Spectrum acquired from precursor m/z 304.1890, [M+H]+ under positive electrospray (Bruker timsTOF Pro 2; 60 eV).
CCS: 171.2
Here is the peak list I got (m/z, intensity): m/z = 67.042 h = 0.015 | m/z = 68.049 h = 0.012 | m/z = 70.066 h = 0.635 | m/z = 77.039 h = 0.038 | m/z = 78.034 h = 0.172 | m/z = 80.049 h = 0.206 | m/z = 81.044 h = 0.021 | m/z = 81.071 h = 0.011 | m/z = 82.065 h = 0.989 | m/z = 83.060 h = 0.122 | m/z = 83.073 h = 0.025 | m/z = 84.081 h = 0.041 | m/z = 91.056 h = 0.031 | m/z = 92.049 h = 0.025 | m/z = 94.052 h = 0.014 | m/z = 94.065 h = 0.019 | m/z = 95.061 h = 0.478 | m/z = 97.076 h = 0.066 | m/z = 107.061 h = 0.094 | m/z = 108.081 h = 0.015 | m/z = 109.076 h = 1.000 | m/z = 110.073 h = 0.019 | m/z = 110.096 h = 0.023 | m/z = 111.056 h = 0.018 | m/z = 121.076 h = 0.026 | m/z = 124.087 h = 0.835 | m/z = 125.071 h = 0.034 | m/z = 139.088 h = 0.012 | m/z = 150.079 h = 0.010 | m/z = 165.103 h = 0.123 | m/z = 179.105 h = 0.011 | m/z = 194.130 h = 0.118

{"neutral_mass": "303.1808", "precursor_ion": "C14H22N7O+", "diagnostic_ions": "70.066 = pyrrolinium (proline/pyrrolidine immonium)", "formula": "C14H21N7O", "rdbe": "8", "groups": "tertiary amine, pyrrolidine", "smiles": "CC(C)c1nc(C2CCCN2Cc2nnnn2C2CC2)no1"}
